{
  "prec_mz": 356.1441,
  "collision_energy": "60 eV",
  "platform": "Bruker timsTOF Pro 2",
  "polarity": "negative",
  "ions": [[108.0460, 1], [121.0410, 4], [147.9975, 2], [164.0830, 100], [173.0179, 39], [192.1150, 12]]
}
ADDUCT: [M-H]-
CANDIDATE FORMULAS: C19H23N3O2S (+0.8 ppm), C11H19F4N7O2 (-6.3 ppm), C12H28N3O5PS (+7.4 ppm), C15H29ClFNO3S (-7.5 ppm); 66 CHNOPSFCl formulas within 10 ppm
FORMULA: C19H23N3O2S
SMILES: COc1ccccc1-c1csc(NC(=O)C2CCN(C3CC3)CC2)n1
